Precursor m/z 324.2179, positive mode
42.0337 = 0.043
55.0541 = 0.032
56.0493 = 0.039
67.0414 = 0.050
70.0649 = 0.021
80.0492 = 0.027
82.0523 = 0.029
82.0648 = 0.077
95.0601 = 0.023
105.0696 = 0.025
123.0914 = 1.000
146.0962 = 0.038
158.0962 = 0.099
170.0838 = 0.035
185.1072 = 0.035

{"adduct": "[M+H]+", "formula": "C19H25N5", "fragments": "185.1072 C12H13N2+; 170.0838 C11H10N2+; 123.0914 C7H11N2+; 42.0337 C2H4N+", "rdbe": "10", "smiles": "Cc1c(NC(C)c2cc(C)n(C)n2)cnn1-c1cc(C)ccc1C", "instrument": "Orbitrap ID-X", "collision_energy": "NCE 60"}
